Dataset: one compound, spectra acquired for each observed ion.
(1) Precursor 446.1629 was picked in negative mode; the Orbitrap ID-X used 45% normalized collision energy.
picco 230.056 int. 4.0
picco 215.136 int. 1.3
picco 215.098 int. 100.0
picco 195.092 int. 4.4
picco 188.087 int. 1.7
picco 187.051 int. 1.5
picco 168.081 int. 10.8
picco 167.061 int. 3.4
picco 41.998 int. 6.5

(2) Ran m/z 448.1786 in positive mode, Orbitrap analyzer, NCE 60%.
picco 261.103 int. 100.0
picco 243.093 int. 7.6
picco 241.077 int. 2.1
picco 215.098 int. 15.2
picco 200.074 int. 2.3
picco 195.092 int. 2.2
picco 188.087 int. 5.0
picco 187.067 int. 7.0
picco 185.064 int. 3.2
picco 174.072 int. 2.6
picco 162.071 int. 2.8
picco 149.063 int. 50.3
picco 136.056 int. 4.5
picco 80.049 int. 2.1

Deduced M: 447.1702 from 446.1629 as [M-H]-; 447.1713 from 448.1786 as [M+H]+.
FORMULA: C24H22FN5O3
FRAGMENTS: from the [M+H]+ precursor, 243.093 C14H12FN2O+; 215.098 C13H12FN2+; 187.067 C11H8FN2+; 185.064 C12H8FN+
SMILES: Cc1ccc(-n2nc(C(=O)Nc3cccc(C4(C)NC(=O)NC4=O)c3)c3c2CCC3)c(F)c1
